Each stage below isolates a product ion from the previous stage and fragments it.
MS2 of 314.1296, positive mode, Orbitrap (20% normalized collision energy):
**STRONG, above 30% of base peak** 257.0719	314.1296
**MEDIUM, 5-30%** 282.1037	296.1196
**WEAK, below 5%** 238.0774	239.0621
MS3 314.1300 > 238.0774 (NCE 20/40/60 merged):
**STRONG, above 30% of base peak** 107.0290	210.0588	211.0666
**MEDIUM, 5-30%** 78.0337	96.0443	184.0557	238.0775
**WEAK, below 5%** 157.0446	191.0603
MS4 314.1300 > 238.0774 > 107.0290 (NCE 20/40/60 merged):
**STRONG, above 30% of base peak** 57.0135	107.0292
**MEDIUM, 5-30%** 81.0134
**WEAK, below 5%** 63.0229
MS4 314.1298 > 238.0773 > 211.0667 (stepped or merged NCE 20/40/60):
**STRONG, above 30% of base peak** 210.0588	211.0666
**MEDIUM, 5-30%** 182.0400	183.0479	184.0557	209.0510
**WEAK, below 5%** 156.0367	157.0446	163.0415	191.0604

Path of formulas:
C17H17FN3O2+ -(C3H8O2)-> C14H9FN3+ -(CHN)-> C13H8FN2+
Q: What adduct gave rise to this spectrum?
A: [M+H]+
Q: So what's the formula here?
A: C17H16FN3O2
Q: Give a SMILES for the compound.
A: COCCNC(=O)c1nc2ccccn2c1-c1ccc(F)cc1
